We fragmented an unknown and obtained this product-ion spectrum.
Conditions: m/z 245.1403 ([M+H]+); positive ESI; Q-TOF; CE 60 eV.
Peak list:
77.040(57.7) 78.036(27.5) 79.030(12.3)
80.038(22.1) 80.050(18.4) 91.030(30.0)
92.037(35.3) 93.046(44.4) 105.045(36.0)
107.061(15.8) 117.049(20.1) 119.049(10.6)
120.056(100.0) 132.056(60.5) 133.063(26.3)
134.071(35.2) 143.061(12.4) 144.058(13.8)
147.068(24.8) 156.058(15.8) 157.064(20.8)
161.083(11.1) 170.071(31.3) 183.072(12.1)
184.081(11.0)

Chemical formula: C13H16N4O. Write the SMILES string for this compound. Cc1cc2c(N3CC(O)C4(CC4)C3)nccn2n1.
